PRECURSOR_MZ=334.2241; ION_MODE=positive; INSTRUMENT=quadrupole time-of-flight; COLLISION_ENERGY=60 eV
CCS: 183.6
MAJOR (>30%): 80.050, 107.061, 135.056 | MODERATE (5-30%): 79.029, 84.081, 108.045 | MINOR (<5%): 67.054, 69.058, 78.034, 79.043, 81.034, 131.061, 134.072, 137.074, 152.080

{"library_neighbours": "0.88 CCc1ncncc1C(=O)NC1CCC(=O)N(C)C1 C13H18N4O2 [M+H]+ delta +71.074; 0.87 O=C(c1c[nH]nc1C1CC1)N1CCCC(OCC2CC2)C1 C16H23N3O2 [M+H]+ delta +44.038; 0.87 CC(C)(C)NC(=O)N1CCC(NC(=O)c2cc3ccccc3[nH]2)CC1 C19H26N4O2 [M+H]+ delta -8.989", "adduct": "[M+H]+", "candidate_formulas": "C17H27N5O2 (+1.0 ppm), C17H35NOS2 (+2.5 ppm), C12H28ClN9 (+3.6 ppm), C15H32N3O3P (-3.9 ppm), C16H32ClN3O2 (-4.4 ppm); 12 CHNOPSFCl formulas within 10 ppm", "formula": "C17H27N5O2", "precursor_ion": "C17H28N5O2+", "diagnostic_ions": "84.081 = tetrahydropyridinium (piperidine type)", "groups": "amide, urea, piperidine, pyrimidine", "smiles": "CCc1ncncc1C(=O)NC1CCN(C(=O)NC(C)(C)C)CC1", "name": "N-[1-(tert-butylcarbamoyl)piperidin-4-yl]-4-ethylpyrimidine-5-carboxamide"}
